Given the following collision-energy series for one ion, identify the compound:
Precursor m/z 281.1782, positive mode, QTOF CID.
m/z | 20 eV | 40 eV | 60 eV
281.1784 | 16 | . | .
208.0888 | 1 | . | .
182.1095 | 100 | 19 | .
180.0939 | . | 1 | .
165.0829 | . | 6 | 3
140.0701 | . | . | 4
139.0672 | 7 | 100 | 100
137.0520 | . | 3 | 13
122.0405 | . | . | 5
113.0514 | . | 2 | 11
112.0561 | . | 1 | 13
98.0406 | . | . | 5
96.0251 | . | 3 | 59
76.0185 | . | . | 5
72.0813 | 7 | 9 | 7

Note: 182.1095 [C9H13FN3+] is the top peak at low CE, replaced by 139.0672 [C7H8FN2+] once the energy is high.
Adduct: [M+H]+
Fragments: 182.1095 C9H13FN3+; 139.0672 C7H8FN2+; 137.0520 C7H6FN2+; 113.0514 C5H6FN2+; 96.0251 C5H3FN+
Formula: C14H21FN4O
Smiles: CC(C)C(N)C(=O)N1CCN(c2ccc(F)cn2)CC1
